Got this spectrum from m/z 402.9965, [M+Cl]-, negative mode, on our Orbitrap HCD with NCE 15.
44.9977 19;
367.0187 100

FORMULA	C17H13BrN4O
FRAGMENTS	367.0187 C17H12BrN4O-
